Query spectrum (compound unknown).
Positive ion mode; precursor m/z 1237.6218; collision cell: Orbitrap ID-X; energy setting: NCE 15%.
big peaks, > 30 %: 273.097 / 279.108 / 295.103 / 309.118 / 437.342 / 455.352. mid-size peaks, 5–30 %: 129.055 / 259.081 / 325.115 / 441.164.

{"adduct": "[M+H]+", "formula": "C59H96O27", "class": "Terpene glycosides", "smiles": "CC1OC(OC2C(CO)OC(OCC3OC(OC(=O)C45CCC(C)(C)CC4C4=CCC6C7(C)CCC(OC8OCC(O)C(OC9OC(CO)C(O)C(O)C9O)C8O)C(C)(CO)C7CCC6(C)C4(C)CC5)C(O)C(O)C3O)C(O)C2O)C(O)C(O)C1O", "name": "leiyemudanoside B", "main_genus": "Akebia"}
